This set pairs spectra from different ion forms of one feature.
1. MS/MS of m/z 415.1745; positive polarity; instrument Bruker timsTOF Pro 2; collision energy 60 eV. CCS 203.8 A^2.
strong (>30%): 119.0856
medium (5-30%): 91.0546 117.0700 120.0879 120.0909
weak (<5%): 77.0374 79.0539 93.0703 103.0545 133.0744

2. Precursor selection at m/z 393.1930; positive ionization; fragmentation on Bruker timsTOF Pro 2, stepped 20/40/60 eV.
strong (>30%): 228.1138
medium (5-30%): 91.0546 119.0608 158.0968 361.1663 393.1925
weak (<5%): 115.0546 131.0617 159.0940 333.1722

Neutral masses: 392.1853 from 415.1745 as [M+Na]+; 392.1857 from 393.1930 as [M+H]+.
Q: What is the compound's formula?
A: C22H24N4O3
Q: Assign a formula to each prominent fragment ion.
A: from the [M+H]+ precursor, 361.1663 C21H21N4O2+; 228.1138 C13H14N3O+; 91.0546 C7H7+
Q: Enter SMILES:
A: COC(=O)Cc1ccccc1NC(=O)c1nc(C)n(-c2ccccc2C(C)C)n1
